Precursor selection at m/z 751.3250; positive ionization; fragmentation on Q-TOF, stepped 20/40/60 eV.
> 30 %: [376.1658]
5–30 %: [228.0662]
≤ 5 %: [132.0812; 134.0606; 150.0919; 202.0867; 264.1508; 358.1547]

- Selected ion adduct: [2M+H]+
- Based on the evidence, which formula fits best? C22H21N3O3
- Report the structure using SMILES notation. Cc1ccc(C(=O)Nc2cccc3c2CCN3C)cc1NC(=O)c1ccco1
